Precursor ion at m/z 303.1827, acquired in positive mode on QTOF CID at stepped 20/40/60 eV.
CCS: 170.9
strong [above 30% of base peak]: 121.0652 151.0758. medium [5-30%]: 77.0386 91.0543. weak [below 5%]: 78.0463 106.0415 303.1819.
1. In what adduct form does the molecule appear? [M+H]+
2. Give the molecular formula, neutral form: C16H22N4O2
3. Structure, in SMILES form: COc1ccc(CNCc2nnc3n2CCCC3)c(OC)c1
4. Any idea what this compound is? [(2,4-dimethoxyphenyl)methyl]({5H,6H,7H,8H-[1,2,4]triazolo[4,3-a]pyridin-3-yl}methyl)amine
